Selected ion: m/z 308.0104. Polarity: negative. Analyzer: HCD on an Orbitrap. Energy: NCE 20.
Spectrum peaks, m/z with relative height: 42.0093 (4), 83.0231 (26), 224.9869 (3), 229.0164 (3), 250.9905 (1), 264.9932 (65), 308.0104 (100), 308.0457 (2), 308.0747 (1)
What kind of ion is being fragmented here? [M-H]-. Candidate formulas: C12H17Cl2NS2 (-0.9 ppm), C7H14ClFNO7P (-1.2 ppm), C7H14ClF2N3O2S2 (-2.4 ppm), C12H9Cl2N5O (-2.4 ppm), C10H13ClNO6P (+2.5 ppm); 40 CHNOPSFCl formulas within 5 ppm. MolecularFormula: C12H9Cl2N5O. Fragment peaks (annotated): 83.0231 CHN5-. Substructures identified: benzene ring; furan; aryl chloride. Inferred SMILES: Clc1ccc(Cl)c(-c2ccc(CNc3nn[nH]n3)o2)c1.
